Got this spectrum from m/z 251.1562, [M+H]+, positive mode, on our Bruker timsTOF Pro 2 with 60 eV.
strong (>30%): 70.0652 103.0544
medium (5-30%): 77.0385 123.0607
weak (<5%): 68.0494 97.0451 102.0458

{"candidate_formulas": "C14H19FN2O (+3.1 ppm), C17H18N2 (+7.7 ppm), C7H16F2N8 (+9.3 ppm); 8 CHNOPSFCl formulas within 10 ppm", "formula": "C14H19FN2O", "groups": "amide; secondary amine; benzene ring; pyrrolidine; aryl fluoride", "smiles": "CN(CCc1ccccc1F)C(=O)C1CCCN1"}
